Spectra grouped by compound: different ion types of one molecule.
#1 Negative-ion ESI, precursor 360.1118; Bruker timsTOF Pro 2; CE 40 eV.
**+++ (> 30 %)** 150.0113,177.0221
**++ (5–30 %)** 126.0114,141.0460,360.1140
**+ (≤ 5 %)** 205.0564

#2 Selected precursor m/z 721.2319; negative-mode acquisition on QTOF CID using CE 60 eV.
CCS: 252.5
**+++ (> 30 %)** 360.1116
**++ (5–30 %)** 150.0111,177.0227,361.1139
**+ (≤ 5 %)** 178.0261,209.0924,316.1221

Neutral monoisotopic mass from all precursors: 361.1191 from 360.1118 as [M-H]-, 361.1196 from 721.2319 as [2M-H]-.
- Give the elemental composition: C18H20ClN3O3
- Fragmentation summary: from the [2M-H]- precursor, 360.1116 C18H19ClN3O3-, 177.0227 C9H6ClN2-
- Deduced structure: O=C(O)CCC1CCCN(C(=O)c2ccn(-c3cccc(Cl)c3)n2)C1
